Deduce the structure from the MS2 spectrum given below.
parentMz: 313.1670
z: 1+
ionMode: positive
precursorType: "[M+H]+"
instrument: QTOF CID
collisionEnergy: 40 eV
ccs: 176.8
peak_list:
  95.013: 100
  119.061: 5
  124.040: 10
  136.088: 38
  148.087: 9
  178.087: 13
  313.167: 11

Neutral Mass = 312.1586
Precursor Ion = C17H21N4O2+
Formula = C17H20N4O2
Rdbe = 10
Groups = amide; aniline nitrogen; piperidine; furan; pyrimidine
Smiles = O=C(c1ccco1)N1CCC(Nc2ccnc(C3CC3)n2)CC1
